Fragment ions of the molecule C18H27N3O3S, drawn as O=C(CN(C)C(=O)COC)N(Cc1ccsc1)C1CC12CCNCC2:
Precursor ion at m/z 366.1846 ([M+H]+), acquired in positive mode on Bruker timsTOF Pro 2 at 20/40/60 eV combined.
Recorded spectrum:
88.076 7 C4H10NO+
97.011 71 C5H5S+
108.081 5 C7H10N+
110.097 9 C7H12N+
116.071 31 C5H10NO2+
144.066 29 C6H10NO3+
223.126 9 C12H19N2S+
366.185 100 C18H28N3O3S+
CCS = 182.1
